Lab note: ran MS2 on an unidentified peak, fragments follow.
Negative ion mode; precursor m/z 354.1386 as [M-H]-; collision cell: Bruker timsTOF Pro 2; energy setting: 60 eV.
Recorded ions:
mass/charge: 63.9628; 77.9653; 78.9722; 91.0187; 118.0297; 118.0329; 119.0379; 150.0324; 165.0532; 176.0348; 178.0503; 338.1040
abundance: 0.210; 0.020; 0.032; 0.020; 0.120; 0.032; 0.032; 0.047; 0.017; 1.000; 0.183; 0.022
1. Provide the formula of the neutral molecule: C17H25NO5S
2. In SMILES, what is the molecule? COC(=O)c1cc(CNS(=O)(=O)CC2CCCCC2)ccc1OC
